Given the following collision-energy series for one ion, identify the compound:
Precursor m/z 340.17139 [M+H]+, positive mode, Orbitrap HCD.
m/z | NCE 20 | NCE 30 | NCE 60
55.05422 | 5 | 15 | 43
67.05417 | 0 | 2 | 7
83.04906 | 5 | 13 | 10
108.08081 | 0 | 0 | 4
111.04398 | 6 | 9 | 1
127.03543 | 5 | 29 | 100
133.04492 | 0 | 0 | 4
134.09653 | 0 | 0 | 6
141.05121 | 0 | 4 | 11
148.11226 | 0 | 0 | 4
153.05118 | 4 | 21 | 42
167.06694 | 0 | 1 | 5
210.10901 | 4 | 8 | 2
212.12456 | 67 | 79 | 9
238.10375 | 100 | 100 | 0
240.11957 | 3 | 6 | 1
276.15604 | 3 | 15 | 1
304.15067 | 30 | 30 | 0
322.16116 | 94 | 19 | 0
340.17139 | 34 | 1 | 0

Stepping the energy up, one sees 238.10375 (C13H14F2NO+) lose its lead to 127.03543 (C7H5F2+).
1. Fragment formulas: 322.16116 C18H22F2NO2+; 304.15067 C18H20F2NO+; 276.15604 C17H20F2N+; 238.10375 C13H14F2NO+; 212.12456 C12H16F2N+; 153.05118 C9H7F2+; 141.05121 C8H7F2+; 127.03543 C7H5F2+
2. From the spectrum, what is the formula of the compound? C18H23F2NO3
3. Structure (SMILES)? O=C(C(O)C1(O)CCC1)N1CCC(Cc2cc(F)ccc2F)CC1
